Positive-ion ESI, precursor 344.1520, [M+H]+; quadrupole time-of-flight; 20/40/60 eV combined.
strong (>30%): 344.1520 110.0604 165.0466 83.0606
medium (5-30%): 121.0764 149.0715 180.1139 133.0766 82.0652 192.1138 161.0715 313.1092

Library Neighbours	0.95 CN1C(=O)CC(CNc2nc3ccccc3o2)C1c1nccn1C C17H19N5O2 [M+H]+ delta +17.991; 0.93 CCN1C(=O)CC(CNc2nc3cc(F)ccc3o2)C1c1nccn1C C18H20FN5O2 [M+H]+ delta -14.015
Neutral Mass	343.1445
Candidate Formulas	C17H18FN5O2 (+0.8 ppm), C13H23F2NO7 (+1.4 ppm), C12H18F5N5O (+4.6 ppm); 49 CHNOPSFCl formulas within 10 ppm
Formula	C17H18FN5O2
Smiles	c1(F)ccc2oc(NCC3CC(=O)N(C)C3c3nccn3C)nc2c1
